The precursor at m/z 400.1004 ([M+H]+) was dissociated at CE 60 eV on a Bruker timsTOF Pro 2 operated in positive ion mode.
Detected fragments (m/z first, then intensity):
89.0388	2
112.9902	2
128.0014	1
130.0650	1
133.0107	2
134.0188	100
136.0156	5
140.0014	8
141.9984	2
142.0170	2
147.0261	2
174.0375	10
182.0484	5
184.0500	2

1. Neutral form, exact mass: 399.0921
2. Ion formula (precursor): C19H19ClN5OS+
3. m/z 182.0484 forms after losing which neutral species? C11H10N2OS
4. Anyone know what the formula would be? C19H18ClN5OS
5. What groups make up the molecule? amide, benzene ring, pyrrolidine, thiazole, pyrimidine, aryl chloride
6. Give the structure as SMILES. c1sc(CNC(=O)c2nc(N3CCCC3)ncc2Cl)nc1-c1ccccc1
